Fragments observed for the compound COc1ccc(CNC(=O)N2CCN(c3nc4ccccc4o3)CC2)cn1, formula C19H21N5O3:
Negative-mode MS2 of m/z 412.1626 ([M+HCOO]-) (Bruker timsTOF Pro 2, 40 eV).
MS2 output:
132.033:20 133.041:53[C7H5N2O-] 202.099:100[C11H12N3O-]
CCS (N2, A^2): 208.8
